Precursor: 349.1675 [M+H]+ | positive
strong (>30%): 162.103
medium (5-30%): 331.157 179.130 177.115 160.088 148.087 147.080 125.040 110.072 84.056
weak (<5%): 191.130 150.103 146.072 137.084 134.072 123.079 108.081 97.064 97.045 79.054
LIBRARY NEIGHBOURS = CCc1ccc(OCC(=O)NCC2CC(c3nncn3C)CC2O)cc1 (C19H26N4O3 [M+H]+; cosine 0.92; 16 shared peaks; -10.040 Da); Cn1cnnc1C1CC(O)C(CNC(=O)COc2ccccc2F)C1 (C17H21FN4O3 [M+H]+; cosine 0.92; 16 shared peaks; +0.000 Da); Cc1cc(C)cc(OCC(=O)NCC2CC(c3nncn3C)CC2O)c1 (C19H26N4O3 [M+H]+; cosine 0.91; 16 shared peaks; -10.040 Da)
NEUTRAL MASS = 348.1598
FORMULA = C17H21FN4O3
PRECURSOR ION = C17H22FN4O3+
FRAGMENTS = 331.157 C17H20FN4O2+, 162.103 C9H12N3+, 148.087 C8H10N3+, 125.040 C7H6FO+, 110.072 C5H8N3+
GROUPS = amide; alcohol; benzene ring; aryl fluoride
SMILES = Cn1cnnc1C1CC(O)C(CNC(=O)COc2ccc(F)cc2)C1
INSTRUMENT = Bruker timsTOF Pro 2
COLLISION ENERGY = 40 eV
CCS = 186.4
